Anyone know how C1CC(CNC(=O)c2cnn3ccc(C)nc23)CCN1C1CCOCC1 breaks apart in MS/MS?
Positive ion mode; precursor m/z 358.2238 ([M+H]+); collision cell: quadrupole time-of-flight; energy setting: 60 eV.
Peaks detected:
intense (30-100%):
160.051 [C8H6N3O+]
moderate (5-30%):
105.045 / 132.056 [C7H6N3+]
faint (0-5%):
78.034 [C5H4N+] / 98.097 [C6H12N+]
